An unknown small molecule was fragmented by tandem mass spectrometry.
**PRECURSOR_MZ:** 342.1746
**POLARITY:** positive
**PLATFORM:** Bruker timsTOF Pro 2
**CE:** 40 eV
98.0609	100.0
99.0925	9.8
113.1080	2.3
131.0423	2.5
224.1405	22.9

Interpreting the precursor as [M+H]+ gives M = 342.1746 - 1.0073, i.e. 341.1673 Da.
Taking C15H21F2N5O2 from the 35 candidates at 10 ppm (+2.9 ppm error, RDBE 7).
MS2 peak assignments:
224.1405 C11H18N3O2+, loss of C4H4F2N2
99.0925 C5H11N2+, loss of C10H11F2N3O2
98.0609 C5H8NO+, loss of C10H14F2N4O
Assigned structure CN1C(=O)CCC1C(=O)N1CCN(Cc2nccn2C(F)F)CC1; molecular formula C15H21F2N5O2.
